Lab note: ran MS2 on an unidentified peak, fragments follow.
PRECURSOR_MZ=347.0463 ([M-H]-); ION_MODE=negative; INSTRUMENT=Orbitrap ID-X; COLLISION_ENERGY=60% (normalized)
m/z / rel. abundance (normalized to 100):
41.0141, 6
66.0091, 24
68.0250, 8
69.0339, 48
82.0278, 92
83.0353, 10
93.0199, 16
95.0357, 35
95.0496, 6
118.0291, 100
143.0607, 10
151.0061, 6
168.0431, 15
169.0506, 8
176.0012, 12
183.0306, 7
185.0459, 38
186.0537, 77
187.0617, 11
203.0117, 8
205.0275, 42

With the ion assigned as [M-H]-, the free molecule has mass 347.0463 + 1.0073 = 348.0536.
Elemental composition C16H14Cl2N4O (-2.6 ppm, RDBE 11), picked from 65 formulas within 5 ppm.
Main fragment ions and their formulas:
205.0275 C9H6ClN4-, loss of C7H7ClO
187.0617 C9H7N4O-, loss of C7H6Cl2
186.0537 C9H6N4O-, loss of C7H7Cl2
185.0459 C9H5N4O-, loss of C7H8Cl2
168.0431 C9H4N4-, loss of C7H9Cl2O
118.0291 C7H4NO-, loss of C9H9Cl2N3
95.0357 C3H3N4-, loss of C13H10Cl2O
82.0278 C2H2N4-, loss of C14H11Cl2O
66.0091 C2N3-, loss of C14H13Cl2NO
Structural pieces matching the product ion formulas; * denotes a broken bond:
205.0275 *c1ccc(Cl)cc1CNc1ncn[nH]1
187.0617 *Oc1ccc(*)cc1CNc1ncn[nH]1
186.0537 *Oc1ccc(*)cc1CNc1ncn[nH]1
185.0459 *Oc1ccc(*)cc1CNc1ncn[nH]1
Identified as Clc1ccc(OCc2ccccc2Cl)c(CNc2ncn[nH]2)c1 (molecular formula C16H14Cl2N4O).
